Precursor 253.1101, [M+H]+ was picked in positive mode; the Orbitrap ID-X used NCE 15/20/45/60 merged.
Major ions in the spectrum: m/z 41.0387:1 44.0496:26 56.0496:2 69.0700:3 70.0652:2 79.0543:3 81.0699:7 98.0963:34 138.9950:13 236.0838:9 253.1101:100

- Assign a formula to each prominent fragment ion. 236.0838 C13H15ClNO+, 138.9950 C7H4ClO+, 98.0963 C6H12N+, 81.0699 C6H9+, 79.0543 C6H7+, 44.0496 C2H6N+
- Fragment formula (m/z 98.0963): C6H12N+
- What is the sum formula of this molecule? C13H17ClN2O
- functional_groups: amide, secondary amine, benzene ring, aryl chloride
- Resolved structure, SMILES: c1ccc(Cl)cc1C(=O)NC1CCCNCC1
